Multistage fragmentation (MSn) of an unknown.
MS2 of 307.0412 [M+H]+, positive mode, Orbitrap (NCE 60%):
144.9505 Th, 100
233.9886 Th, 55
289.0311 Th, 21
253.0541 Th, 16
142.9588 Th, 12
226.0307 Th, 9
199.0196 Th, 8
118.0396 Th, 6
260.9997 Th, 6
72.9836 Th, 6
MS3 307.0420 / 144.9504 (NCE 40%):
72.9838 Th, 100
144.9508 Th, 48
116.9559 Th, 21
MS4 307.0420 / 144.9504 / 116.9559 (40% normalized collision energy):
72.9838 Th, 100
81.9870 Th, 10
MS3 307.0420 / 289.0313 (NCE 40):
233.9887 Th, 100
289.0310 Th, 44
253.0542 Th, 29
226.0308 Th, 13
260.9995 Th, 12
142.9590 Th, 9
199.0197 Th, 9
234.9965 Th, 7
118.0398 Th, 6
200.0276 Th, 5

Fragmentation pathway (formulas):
C13H12ClN4OS+, minus C8H10N4 gives C5H2ClOS+, minus CO gives C4H2ClS+
C13H12ClN4OS+, minus H2O gives C13H10ClN4S+
{"formula": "C13H11ClN4OS", "smiles": "n1c(CC)nc2c(NC(=O)c3ccc(Cl)s3)cccn12", "name": "5-CHLORO-N-{2-ETHYL-[1,2,4]TRIAZOLO[1,5-A]PYRIDIN-8-YL}THIOPHENE-2-CARBOXAMIDE"}
